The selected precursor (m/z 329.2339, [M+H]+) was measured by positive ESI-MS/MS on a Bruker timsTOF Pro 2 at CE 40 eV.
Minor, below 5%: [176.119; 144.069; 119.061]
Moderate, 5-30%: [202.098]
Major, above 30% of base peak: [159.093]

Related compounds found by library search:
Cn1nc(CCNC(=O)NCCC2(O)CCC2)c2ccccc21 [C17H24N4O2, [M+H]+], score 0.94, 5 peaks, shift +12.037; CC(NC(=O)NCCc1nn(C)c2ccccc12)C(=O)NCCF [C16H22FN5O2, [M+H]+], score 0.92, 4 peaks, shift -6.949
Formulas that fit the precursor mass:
C19H28N4O (+1.0 ppm), C9H29FN10S (-4.6 ppm), C16H32N4OS (-9.3 ppm); 15 CHNOPSFCl formulas within 10 ppm
Molecular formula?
C19H28N4O
Proposed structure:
CCC1CCC(NC(=O)NCCc2nn(C)c3ccccc23)CC1
